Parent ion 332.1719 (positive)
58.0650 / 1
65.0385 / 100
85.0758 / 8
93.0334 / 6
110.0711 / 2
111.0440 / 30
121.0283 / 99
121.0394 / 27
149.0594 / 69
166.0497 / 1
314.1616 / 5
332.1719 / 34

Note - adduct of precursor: [M+H]+. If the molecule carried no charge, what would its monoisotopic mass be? 331.1644. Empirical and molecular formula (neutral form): C16H21N5O3. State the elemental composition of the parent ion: C16H22N5O3+. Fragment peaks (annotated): 314.1616 C16H20N5O2+, 149.0594 C9H9O2+, 121.0283 C7H5O2+, 93.0334 C6H5O+, 65.0385 C5H5+. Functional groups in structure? amide, methoxy, benzene ring. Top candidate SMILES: CCOc1ccc(C(=O)NCc2nc(OC)nc(N(C)C)n2)cc1. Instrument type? Orbitrap ID-X, MSn scans merged into one pseudo-MS2. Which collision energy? merged NCE 20/30/40/60.
